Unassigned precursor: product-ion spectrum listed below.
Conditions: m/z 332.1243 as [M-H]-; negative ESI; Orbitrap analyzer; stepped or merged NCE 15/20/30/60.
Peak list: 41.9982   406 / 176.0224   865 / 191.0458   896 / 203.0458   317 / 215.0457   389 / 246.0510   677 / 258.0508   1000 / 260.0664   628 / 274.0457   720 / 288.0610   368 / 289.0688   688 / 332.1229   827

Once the [M-H]- adduct is accounted for, M = 332.1243 + 1.0073 = 333.1316 Da.
A 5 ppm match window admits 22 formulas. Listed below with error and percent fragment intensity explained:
C10H20N7O4P +0.4 ppm, 95%
C13H23ClF3NO3 -0.8 ppm, 100%
C14H21F2N3O2S -2.0 ppm, 100%
C16H19N3O5 -2.7 ppm, 100%
Candidate C16H19N3O5 preferred (-2.7 ppm, RDBE 9); candidates such as C13H23ClF3NO3 achieve the same coverage only with more heteroatom kinds.
Top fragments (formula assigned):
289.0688 C13H11N3O5-, loss of C3H7
274.0457 C12H8N3O5-, loss of C4H10
260.0664 C12H10N3O4-, loss of C4H8O
258.0508 C12H8N3O4-, loss of C4H10O
246.0510 C11H8N3O4-, loss of C5H10O
191.0458 C9H7N2O3-, loss of C7H11NO2
176.0224 C8H4N2O3-, loss of C8H14NO2
Hence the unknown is COC1=Cc2c(nc3n(c2=O)C(C)C(=O)NC3(O)C(C)C)OC=C1, corresponding to C16H19N3O5.
